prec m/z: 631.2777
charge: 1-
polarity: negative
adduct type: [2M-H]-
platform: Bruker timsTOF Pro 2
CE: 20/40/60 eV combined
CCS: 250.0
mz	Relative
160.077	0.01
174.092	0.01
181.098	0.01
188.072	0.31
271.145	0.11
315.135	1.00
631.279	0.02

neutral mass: 316.1423
formula: C17H20N2O4
smiles: C1(C(=O)NCc2cccc(C(=O)O)c2)CC(=O)N(CC2CC2)C1
name: 3-({[1-(cyclopropylmethyl)-5-oxopyrrolidin-3-yl]formamido}methyl)benzoic acid
